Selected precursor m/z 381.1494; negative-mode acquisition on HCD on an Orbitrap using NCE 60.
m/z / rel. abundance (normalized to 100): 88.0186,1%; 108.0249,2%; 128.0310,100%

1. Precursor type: [M+HCOO]-
2. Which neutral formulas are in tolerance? C15H18F2N6O (+0.5 ppm), C17H24N2O3S (+1.3 ppm), C22H21FO2 (-4.0 ppm); 25 CHNOPSFCl formulas within 5 ppm
3. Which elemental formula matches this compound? C15H18F2N6O
4. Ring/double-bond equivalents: 9
5. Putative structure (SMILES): CN(C)c1ncc(NC(=O)Nc2cc(F)cc(F)c2)c(N(C)C)n1
